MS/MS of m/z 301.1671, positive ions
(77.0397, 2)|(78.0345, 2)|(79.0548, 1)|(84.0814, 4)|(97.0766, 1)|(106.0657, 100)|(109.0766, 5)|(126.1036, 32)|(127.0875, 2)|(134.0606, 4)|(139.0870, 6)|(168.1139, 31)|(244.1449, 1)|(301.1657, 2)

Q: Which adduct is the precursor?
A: [M+H]+
Q: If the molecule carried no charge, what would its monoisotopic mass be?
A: 300.1586
Q: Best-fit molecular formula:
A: C16H20N4O2
Q: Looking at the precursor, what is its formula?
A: C16H21N4O2+
Q: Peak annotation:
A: 168.1139 C8H14N3O+; 126.1036 C6H12N3+; 106.0657 C7H8N+
Q: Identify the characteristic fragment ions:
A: 84.0814 = tetrahydropyridinium (piperidine type)
Q: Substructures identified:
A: amide, pyridine, piperidine
Q: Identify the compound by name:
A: 1-[3-(5-methyl-1,2,4-oxadiazol-3-yl)piperidin-1-yl]-3-(pyridin-4-yl)propan-1-one
Q: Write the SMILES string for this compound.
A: Cc1nc(C2CCCN(C(=O)CCc3ccncc3)C2)no1
Q: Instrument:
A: Bruker timsTOF Pro 2
Q: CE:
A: 40 eV
Q: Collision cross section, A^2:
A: 170.8
